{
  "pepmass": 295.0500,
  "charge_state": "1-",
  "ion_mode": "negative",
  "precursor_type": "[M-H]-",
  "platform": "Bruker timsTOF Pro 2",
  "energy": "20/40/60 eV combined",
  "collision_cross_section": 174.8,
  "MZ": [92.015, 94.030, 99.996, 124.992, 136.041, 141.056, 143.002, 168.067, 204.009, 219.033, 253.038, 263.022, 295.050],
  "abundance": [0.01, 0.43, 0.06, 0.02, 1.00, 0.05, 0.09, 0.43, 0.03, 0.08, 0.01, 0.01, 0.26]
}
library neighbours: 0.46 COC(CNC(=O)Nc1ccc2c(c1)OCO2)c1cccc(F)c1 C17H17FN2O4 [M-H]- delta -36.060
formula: C13H13ClN2O4
fragments: 219.033 C11H8ClN2O-, 168.067 C8H10NO3-, 143.002 C5H4ClN2O-, 141.056 C7H9O3-, 136.041 C7H6NO2-, 99.996 C4H3ClN-, 94.030 C5H4NO-
rdbe: 8
smiles: o1c(CNC(=O)c2cc(Cl)c[nH]2)cc(C(=O)OC)c1C
